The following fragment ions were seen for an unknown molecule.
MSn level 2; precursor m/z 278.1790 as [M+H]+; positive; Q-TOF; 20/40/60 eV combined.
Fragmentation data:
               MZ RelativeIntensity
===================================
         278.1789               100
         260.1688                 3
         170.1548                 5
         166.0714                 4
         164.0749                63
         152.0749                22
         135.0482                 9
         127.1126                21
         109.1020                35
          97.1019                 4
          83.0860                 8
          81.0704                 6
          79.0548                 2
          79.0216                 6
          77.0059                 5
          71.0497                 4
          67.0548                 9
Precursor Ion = C13H28NO3S+
Formula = C13H27NO3S
Rdbe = 1
Groups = secondary amine
Smiles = CCS(=O)(=O)CC(C)NCC1CCOC1C(C)C
Name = [1-(ethanesulfonyl)propan-2-yl]({[(2R,3R)-2-(propan-2-yl)oxolan-3-yl]methyl})amine
